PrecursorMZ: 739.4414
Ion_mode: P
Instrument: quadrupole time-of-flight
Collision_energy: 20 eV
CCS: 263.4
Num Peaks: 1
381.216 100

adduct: [2M+Na]+
formula: C21H30N2O3
precursor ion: C42H60N4NaO6+
fragments: 381.216 C21H30N2NaO3+
